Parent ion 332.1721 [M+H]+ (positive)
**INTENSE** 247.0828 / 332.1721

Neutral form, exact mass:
331.1644
Candidate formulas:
C16H21N5O3 (+1.2 ppm), C14H23F2N5S (+1.8 ppm), C13H28ClF2N3S (-3.7 ppm), C11H22ClN9O (+3.7 ppm); 17 CHNOPSFCl formulas within 5 ppm
Identify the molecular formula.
C16H21N5O3
Suggested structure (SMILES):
Cc1cn2c(nc3c2c(=O)n(CCN2CCCCC2)c(=O)n3C)o1
Compound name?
1,7-dimethyl-3-(2-(piperidin-1-yl)ethyl)oxazolo[2,3-f]purine-2,4(1H,3H)-dione
Instrument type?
Orbitrap ID-X
Which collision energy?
NCE 20
